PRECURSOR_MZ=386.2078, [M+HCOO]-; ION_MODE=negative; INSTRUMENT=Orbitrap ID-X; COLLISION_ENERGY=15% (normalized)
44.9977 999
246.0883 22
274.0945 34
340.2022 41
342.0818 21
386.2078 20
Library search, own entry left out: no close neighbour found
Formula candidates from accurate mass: C17H31ClF3N (-0.3 ppm), C20H27N3O2 (-2.1 ppm), C13H24FN9O (+2.4 ppm), C11H29FN7O2P (-2.5 ppm), C13H32FN5S2 (+3.8 ppm); 15 CHNOPSFCl formulas within 5 ppm
Which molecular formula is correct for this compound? C20H27N3O2
Annotate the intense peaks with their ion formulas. 340.2022 C20H26N3O2-
Proposed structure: CC1(CNC(=O)N2CC(=O)NC3CCCCC32)Cc2ccccc2C1
